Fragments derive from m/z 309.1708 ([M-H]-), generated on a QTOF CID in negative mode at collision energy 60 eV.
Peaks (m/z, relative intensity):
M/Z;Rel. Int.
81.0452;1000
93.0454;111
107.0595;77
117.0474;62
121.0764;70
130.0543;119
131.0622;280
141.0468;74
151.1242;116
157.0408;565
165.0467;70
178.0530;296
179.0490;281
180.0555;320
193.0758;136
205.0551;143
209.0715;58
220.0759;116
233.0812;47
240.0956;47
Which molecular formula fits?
C18H22N4O
Q: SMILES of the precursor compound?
CCC(CC)n1ncc(C(=O)Nc2ccccc2CC#N)c1C
What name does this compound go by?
N-[2-(cyanomethyl)phenyl]-5-methyl-1-(pentan-3-yl)-1H-pyrazole-4-carboxamide
